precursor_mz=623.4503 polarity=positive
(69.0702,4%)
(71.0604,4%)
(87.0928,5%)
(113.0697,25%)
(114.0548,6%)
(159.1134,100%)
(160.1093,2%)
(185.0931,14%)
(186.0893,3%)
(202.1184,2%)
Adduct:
[2M+H]+
Which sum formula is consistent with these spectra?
C16H29N3O3
State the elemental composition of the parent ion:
C32H59N6O6+
Interpreted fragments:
186.0893 C7H12N3O3+; 185.0931 C8H13N2O3+; 159.1134 C7H15N2O2+; 114.0548 C5H8NO2+; 113.0697 C5H9N2O+; 87.0928 C4H11N2+; 71.0604 C3H7N2+; 69.0702 C5H9+
Substructures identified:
urea, carbamate, piperazine
SMILES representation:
CCOC(=O)N1CCN(C(=O)NC2CCC(C)CC2C)CC1
Which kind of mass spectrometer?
Bruker timsTOF Pro 2
Collision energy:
60 eV
Collision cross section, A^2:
267.7
